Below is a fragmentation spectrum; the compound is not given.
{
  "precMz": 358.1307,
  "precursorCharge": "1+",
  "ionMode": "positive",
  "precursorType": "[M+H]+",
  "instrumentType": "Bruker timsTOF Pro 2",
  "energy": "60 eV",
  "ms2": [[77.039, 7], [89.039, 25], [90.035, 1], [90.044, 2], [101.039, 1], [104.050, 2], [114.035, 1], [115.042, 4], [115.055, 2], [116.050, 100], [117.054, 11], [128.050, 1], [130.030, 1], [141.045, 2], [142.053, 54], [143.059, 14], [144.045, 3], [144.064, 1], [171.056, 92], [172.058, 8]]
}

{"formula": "C20H15N5O2", "smiles": "O=C(Nc1ccc(Oc2ncccn2)cc1)c1ccn(-c2ccccc2)n1"}
